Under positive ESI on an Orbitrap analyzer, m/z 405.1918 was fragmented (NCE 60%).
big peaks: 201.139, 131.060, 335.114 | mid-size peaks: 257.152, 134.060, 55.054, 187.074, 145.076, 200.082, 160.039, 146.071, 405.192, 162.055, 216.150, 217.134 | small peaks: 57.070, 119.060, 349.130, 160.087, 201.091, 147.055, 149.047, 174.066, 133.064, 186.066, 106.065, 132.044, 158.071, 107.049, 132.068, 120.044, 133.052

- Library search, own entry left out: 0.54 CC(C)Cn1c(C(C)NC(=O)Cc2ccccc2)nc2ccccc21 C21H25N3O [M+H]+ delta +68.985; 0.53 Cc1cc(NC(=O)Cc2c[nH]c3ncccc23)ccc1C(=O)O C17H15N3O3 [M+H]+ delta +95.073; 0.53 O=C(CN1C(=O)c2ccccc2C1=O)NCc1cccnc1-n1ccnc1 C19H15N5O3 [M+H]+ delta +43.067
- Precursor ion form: [M+H]+
- Possible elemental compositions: C16H34Cl2N2O5 (+0.1 ppm), C21H26F2N4S (-0.2 ppm), C23H24N4O3 (-0.8 ppm); 57 CHNOPSFCl formulas within 5 ppm
- Deduce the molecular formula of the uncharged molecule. C23H24N4O3
- Assign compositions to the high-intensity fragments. 335.114 C18H15N4O3+; 200.082 C11H10N3O+; 187.074 C10H9N3O+; 160.039 C9H6NO2+; 146.071 C8H8N3+; 134.060 C8H8NO+; 131.060 C8H7N2+; 55.054 C4H7+
- Any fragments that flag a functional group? 57.070 = butyl cation
- Present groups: lactam; aniline nitrogen; benzene ring; piperidine
- Propose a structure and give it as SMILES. c1(N2CCC(C)CC2)ccc(-c2noc(CN3C(=O)COc4ccccc43)n2)cc1
- Name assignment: 4-({3-[4-(4-METHYLPIPERIDIN-1-YL)PHENYL]-1,2,4-OXADIAZOL-5-YL}METHYL)-3,4-DIHYDRO-2H-1,4-BENZOXAZIN-3-ONE
